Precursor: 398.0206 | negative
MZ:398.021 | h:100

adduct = [M-H]-
formula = C16H15ClFN3O2S2
instrument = Orbitrap ID-X
collision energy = NCE 20
